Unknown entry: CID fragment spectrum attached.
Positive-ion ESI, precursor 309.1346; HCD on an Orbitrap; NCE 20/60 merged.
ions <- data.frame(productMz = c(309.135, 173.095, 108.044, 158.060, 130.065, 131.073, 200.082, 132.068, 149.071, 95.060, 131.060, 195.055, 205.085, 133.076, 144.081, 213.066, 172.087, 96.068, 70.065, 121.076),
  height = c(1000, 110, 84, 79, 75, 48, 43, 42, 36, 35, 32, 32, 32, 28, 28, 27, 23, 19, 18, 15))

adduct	[M+H]+
neutral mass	308.1273
precursor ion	C17H17N4O2+
fragments	200.082 C11H10N3O+, 173.095 C10H11N3+, 108.044 C6H6NO+
formula	C17H16N4O2
rdbe	12
groups	amide; phenol; benzene ring; pyridine; pyrazole
name	6-(3,5-DIMETHYL-1H-PYRAZOL-1-YL)-N-(4-HYDROXYPHENYL)PYRIDINE-3-CARBOXAMIDE
smiles	Cc1cc(C)n(-c2ccc(C(=O)Nc3ccc(O)cc3)cn2)n1
